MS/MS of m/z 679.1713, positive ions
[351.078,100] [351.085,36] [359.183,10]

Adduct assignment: [2M+Na]+
Which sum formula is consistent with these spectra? C14H20N2O3S2
Instrument: Bruker timsTOF Pro 2
Which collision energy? 40 eV
Collision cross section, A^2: 255.1
